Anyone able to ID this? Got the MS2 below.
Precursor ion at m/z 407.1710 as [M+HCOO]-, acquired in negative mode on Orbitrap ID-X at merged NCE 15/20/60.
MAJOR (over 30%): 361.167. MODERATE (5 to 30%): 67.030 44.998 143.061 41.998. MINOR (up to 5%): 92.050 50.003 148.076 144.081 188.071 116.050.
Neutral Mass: 362.1743
Precursor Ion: C22H23N4O4-
Fragments: 361.167 C21H21N4O2-, 143.061 C9H7N2-, 67.030 C3H3N2-, 41.998 CNO-
Neutral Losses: CH2O2 (formic acid from the adduct) to 361.167
Diagnostic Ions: 41.998 = cyanate
Formula: C21H22N4O2
Rdbe: 13
Groups: amide, benzene ring, imidazole
Smiles: C(NC(=O)c1cc(C)cc(C)c1)C(=O)NCc1ccccc1-n1ccnc1
